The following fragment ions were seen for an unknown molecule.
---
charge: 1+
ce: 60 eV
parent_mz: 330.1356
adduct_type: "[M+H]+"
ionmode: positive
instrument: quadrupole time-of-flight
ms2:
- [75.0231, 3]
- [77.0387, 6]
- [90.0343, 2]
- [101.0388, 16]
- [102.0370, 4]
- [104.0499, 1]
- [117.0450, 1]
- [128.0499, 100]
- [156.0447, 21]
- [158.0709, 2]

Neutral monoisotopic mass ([M+H]+): 330.1356 - 1.0073 = 329.1283 Da
Mass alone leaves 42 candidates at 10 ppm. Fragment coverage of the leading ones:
C11H17ClFN9 +1.1 ppm, 97%
C19H15N5O +2.0 ppm, 97%
C14H15F4N5 +6.0 ppm, 97%
C18H19NO5 +6.1 ppm, 97%
C16H19N5OS -8.2 ppm, 100%
Fragment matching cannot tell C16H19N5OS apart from C19H15N5O; the correct formula is C19H15N5O (+2.0 ppm, RDBE 15).
Assign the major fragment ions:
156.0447 C10H6NO+, loss of C9H10N4
128.0499 C9H6N+, loss of C10H10N4O
77.0387 C6H5+, loss of C13H11N5O; phenyl
Structure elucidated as Cn1cnc(-c2cccc(NC(=O)c3cccc4cccnc34)c2)n1; its formula is C19H15N5O.
